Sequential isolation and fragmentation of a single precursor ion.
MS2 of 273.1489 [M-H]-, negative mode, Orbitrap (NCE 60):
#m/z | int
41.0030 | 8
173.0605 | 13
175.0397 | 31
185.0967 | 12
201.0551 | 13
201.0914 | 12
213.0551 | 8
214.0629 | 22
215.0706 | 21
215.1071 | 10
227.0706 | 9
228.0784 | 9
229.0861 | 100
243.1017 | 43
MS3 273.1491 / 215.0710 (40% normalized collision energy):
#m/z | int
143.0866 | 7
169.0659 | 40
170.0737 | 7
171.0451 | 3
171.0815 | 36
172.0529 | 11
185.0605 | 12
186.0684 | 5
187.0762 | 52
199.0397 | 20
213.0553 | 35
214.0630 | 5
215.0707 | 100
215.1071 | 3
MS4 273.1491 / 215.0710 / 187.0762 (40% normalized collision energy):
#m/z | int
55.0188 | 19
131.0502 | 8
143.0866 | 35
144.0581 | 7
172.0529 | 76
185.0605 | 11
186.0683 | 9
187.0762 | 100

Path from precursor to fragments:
C17H21O3-, minus C4H10 gives C13H11O3-, minus CO gives C12H11O2-
FORMULA	C17H22O3
SMILES	Cc1c(O)cc(C=CC(C)=CC(C)CC)c(C=O)c1O
NAME	6-[(1E,3E,5S)-3,5-dimethylhepta-1,3-dienyl]-2,4-dihydroxy-3-methylbenzaldehyde
